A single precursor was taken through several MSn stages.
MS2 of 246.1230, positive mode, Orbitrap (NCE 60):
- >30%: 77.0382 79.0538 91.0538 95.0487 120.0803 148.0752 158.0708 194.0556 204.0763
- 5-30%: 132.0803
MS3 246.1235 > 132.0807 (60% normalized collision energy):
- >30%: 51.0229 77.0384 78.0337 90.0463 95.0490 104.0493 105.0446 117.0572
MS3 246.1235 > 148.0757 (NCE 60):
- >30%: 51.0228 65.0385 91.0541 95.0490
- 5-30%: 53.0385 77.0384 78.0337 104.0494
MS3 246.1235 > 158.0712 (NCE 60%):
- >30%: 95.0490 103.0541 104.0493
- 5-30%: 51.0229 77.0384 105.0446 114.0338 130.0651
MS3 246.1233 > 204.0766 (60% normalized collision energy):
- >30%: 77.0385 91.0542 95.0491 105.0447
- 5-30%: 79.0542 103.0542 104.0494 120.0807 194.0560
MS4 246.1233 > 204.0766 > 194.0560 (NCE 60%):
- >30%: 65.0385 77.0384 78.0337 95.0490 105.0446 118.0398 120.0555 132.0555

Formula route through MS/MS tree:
C13H16N3O2+ -(C4H8O2)-> C9H8N3+
C13H16N3O2+ -(C3H6)-> C10H10N3O2+
{"adduct": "[M+H]+", "formula": "C13H15N3O2", "smiles": "c1(C2CC2)cc(C(=O)O)c2cnn(C(C)C)c2n1"}
